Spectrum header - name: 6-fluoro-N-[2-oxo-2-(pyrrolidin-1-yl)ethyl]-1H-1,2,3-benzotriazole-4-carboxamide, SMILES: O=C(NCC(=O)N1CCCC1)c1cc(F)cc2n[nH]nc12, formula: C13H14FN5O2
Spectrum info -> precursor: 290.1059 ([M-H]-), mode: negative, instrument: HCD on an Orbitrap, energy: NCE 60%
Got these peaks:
mz|rel. int.|label
41.998|21|CNO-
88.019|100|
108.025|22|
120.025|18|
135.036|5|
136.020|8|
136.031|47|C6H3FN3-
147.036|5|
161.027|4|C7H2FN4-
162.023|7|
163.031|28|
191.037|18|C8H4FN4O-
